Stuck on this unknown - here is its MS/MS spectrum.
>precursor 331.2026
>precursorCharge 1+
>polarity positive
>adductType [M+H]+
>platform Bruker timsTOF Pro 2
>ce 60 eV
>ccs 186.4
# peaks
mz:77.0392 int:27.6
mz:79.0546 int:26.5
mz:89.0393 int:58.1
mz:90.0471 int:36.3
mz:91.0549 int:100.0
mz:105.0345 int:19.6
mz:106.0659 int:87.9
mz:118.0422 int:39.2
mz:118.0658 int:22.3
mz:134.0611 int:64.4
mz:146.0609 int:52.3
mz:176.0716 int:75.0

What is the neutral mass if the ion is [M+H]+? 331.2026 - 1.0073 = 330.1953 Da.
Only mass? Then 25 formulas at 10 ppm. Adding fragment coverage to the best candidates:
C12H26N8OS +0.9 ppm, 91%
C19H26N2O3 +3.0 ppm, 100%
C13H27N6O2P +6.1 ppm, 79%
C12H23FN8O2 +7.6 ppm, 79%
Taking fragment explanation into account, C19H26N2O3 ranks highest (+3.0 ppm; RDBE 8).
Formulas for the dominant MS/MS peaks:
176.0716 C10H10NO2+, loss of C9H17NO
146.0609 C9H8NO+, loss of C10H19NO2
134.0611 C8H8NO+, loss of C11H19NO2
118.0422 C8H6O+, loss of C11H21N2O2
106.0659 C7H8N+, loss of C12H19NO3
91.0549 C7H7+, loss of C12H20N2O3; benzyl/tropylium
90.0471 C7H6+, loss of C12H21N2O3
89.0393 C7H5+, loss of C12H22N2O3
77.0392 C6H5+, loss of C13H22N2O3; phenyl
Substructure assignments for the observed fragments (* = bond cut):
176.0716 *C(=O)c1ccc(CNC(C)=O)cc1
146.0609 *c1ccc(CNC(C)=O)cc1
118.0422 *Cc1ccc(C(*)=O)cc1
106.0659 *NCc1ccc(*)cc1
Answer: N-[(4-{1-methyl-8-oxa-2-azaspiro[4.5]decane-2-carbonyl}phenyl)methyl]acetamide; C19H26N2O3; CC(=O)NCc1ccc(C(=O)N2CCC3(CCOCC3)C2C)cc1
